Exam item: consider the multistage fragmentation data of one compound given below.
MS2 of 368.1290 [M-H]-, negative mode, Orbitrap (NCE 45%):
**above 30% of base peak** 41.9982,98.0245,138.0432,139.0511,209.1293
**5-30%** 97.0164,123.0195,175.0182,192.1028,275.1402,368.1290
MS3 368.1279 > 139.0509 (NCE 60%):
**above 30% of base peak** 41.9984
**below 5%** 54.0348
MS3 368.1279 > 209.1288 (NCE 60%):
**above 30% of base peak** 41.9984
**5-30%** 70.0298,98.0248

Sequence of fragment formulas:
C16H22N3O5S- -(C10H15NO3S)-> C6H7N2O2-
C16H22N3O5S- -(C5H5NO3S)-> C11H17N2O2-
{"formula": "C16H23N3O5S", "smiles": "Cc1noc(C)c1S(=O)(=O)NC(=O)C1CC(=O)N(C2CCCCC2)C1"}
